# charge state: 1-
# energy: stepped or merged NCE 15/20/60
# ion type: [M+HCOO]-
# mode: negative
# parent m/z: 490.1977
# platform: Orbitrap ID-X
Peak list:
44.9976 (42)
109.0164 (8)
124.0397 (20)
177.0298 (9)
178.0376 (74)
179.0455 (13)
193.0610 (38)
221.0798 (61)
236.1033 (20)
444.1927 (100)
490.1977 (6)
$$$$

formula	C26H27N3O4
fragments	444.1927 C26H26N3O4-, 236.1033 C11H14N3O3-, 193.0610 C9H9N2O3-, 178.0376 C8H6N2O3-, 124.0397 C6H6NO2-
rdbe	15
smiles	COc1cn2c(cc1=O)C(=O)N(CCNC(=O)CC(c1ccccc1)c1ccccc1)CC2
